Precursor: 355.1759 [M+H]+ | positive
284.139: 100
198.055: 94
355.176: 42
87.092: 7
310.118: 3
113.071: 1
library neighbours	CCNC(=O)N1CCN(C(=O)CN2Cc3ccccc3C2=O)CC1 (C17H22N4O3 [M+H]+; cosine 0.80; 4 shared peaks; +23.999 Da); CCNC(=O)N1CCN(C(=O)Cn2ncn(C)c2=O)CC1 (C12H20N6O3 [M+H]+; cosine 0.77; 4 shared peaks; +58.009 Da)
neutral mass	354.1692
candidate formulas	C13H23N8O2P (+1.3 ppm), C19H22N4O3 (-1.6 ppm), C14H22F4N4O2 (+2.1 ppm), C13H28Cl2N6O (-4.4 ppm), C16H23FN4O4 (-4.8 ppm); 28 CHNOPSFCl formulas within 5 ppm
formula	C19H22N4O3
smiles	CCNC(=O)N1CCN(C(=O)c2cnccc2Oc2ccccc2)CC1
instrument	Orbitrap ID-X
collision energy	20% (normalized)
